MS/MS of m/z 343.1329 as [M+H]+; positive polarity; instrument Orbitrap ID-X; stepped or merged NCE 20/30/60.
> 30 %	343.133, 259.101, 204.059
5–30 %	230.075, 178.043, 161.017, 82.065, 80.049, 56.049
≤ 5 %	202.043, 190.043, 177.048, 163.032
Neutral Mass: 342.1263
Formula: C16H18N6OS
Fragments: 259.101 C13H15N4S+; 230.075 C12H12N3S+; 204.059 C10H10N3S+; 178.043 C8H8N3S+; 161.017 C8H5N2S+; 82.065 C5H8N+; 80.049 C5H6N+; 56.049 C3H6N+
Groups: tertiary amine, piperazine, thiophene
Smiles: Cc1nc(CN2CCN(c3ccc(-c4cccs4)nn3)CC2)no1
